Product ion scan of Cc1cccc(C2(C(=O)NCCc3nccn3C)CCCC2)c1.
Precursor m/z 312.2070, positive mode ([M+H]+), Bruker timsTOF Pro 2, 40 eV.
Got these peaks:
67.054/7 [C5H7+]
97.076/3 [C5H9N2+]
105.070/100 [C8H9+]
109.076/34 [C6H9N2+]
126.103/8 [C6H12N3+]
136.087/3 [C7H10N3+]
159.117/49 [C12H15+]
Collision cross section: 180.1
